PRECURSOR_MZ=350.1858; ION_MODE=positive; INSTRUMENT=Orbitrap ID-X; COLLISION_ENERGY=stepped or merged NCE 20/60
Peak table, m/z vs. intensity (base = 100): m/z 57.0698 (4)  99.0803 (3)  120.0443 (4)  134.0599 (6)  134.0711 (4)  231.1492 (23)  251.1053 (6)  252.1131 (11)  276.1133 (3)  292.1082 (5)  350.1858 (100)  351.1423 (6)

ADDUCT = [M+H]+
PRECURSOR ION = C21H24N3O2+
FORMULA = C21H23N3O2
SMILES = Cc1nc2ccccc2c(=O)n1-c1cccc(NC(=O)CC(C)(C)C)c1
